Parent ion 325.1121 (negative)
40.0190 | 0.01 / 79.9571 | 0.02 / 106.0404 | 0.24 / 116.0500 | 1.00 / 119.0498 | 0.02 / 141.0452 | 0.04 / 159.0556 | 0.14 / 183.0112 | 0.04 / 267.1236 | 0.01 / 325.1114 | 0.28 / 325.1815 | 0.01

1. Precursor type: [M-H]-
2. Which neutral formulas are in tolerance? C11H21Cl2FN6 (+1.5 ppm), C17H18N4OS (-2.3 ppm), C9H17ClF2N8O (+3.6 ppm); 27 CHNOPSFCl formulas within 5 ppm
3. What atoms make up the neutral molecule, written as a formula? C17H18N4OS
4. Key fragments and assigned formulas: 159.0556 C9H7N2O-, 141.0452 C9H5N2-, 116.0500 C8H6N-
5. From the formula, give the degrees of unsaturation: 11
6. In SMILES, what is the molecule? c1cnc(N2CCC(NC(=O)c3ccc4cc[nH]c4c3)CC2)s1
7. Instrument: Orbitrap ID-X, MSn scans merged into one pseudo-MS2
8. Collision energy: stepped or merged NCE 20/40/45/60
